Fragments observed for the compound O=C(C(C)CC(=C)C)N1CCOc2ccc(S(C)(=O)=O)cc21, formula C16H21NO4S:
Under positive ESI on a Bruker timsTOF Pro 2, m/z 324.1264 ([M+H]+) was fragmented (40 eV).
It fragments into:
short, below 5%: 69.070 / 119.037 / 132.046 / 214.054 / 216.104
medium, 5-30%: 104.050 / 105.058 / 111.081 / 120.045 / 133.053 / 188.071 / 189.079 / 214.034 / 240.032 / 324.128
tall, above 30% of base peak: 83.086 / 135.069 / 198.022 / 202.087 / 212.038
